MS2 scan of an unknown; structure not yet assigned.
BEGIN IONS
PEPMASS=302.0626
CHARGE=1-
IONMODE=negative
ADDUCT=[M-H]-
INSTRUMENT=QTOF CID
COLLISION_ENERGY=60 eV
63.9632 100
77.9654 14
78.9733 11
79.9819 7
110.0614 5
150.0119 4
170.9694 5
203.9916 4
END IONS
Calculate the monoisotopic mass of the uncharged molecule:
303.0696
Proposed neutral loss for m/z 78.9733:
C13H16ClO
Predicted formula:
C13H18ClNO3S
Total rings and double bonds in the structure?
5
Structure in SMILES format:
Cc1c(Cl)cccc1S(=O)(=O)NC1CCC(O)CC1
